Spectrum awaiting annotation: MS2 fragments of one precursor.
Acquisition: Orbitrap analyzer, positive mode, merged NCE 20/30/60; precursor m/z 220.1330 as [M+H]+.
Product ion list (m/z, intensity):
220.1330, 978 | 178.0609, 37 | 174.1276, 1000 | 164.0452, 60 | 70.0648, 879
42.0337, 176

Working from [M+H]+: M = 220.1330 - 1.0073 = 219.1257 Da.
We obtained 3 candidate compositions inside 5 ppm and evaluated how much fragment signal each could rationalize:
C13H17NO2 -0.9 ppm, 95%
C8H18ClN5 +3.0 ppm, 49%
C6H17N7S -4.1 ppm, 49%
Checked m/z 174.1276 again - fits C12H16N+ under C13H17NO2, nothing fits under C8H18ClN5.
The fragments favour C13H17NO2 (-0.9 ppm; RDBE 6).
Which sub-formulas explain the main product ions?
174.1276 C12H16N+, loss of formic acid (or H2O + CO) (CH2O2)
70.0648 C4H8N+, loss of C9H10O2
42.0337 C2H4N+, loss of C11H14O2
The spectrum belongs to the C13H17NO2 compound CN1CCC(c2ccccc2)CC1C(=O)O.
